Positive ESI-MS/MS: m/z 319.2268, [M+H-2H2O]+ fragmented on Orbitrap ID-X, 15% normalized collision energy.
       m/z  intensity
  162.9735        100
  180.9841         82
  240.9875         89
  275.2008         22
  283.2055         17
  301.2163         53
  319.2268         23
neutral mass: 354.2406
formula: C20H34O5
precursor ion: C20H31O3+
fragments: 301.2163 C20H29O2+; 283.2055 C20H27O+; 275.2008 C18H27O2+
name: (Z)-7-[(1R,3R,5S)-3,5-dihydroxy-2-[(E,3S)-3-hydroxyoct-1-enyl]cyclopentyl]hept-5-enoic acid
smiles: CCCCCC(O)C=CC1C(O)CC(O)C1CC=CCCCC(=O)O
reported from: Larix sibirica, Homo sapiens, among others
